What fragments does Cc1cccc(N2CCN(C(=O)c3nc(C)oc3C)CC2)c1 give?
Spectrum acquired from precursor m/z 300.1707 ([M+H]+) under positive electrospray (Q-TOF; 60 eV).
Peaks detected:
134.097 ... 9 <C9H12N+>
130.066 ... 3 <C9H8N+>
124.040 ... 98 <C6H6NO2+>
123.056 ... 26 <C6H7N2O+>
119.073 ... 9 <C8H9N+>
118.066 ... 16 <C8H8N+>
117.058 ... 3 <C8H7N+>
96.045 ... 10 <C5H6NO+>
91.055 ... 12 <C7H7+>
82.029 ... 100 <C4H4NO+>
81.045 ... 3 <C4H5N2+>
Ion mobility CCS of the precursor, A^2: 177.4
